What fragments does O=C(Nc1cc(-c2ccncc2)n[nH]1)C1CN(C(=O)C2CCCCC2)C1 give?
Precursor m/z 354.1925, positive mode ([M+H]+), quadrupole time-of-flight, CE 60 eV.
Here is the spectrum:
high, over 30%: m/z 79.0420 [C5H5N+]	116.0503	131.0613	197.0830 [C11H9N4+]	215.0934 [C11H11N4O+]	227.0927 [C12H11N4O+]
mid, 5 to 30%: m/z 104.0502 [C7H6N+]	106.0660 [C7H8N+]	133.0758 [C8H9N2+]	145.0773	171.0671 [C9H7N4+]	187.0622 [C9H7N4O+]
Ion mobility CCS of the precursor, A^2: 200.1
